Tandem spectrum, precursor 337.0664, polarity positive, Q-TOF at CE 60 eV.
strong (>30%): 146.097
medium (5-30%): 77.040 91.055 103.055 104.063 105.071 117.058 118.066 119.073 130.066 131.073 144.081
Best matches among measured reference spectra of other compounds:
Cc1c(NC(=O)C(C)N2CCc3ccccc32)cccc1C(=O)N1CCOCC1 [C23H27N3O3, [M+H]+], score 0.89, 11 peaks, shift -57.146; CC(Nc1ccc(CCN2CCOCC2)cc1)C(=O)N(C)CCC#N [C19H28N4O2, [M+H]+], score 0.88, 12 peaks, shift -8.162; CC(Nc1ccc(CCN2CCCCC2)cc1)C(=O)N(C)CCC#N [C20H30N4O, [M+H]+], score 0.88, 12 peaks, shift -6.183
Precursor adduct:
[M+H]+
Molecular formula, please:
C14H17BrN4O
Motif-indicating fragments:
91.055 = benzyl/tropylium; 77.040 = phenyl
Annotated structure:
CC(Nc1ccc(CCn2cc(Br)cn2)cc1)C(N)=O
Which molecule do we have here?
2-({4-[2-(4-bromo-1H-pyrazol-1-yl)ethyl]phenyl}amino)propanamide
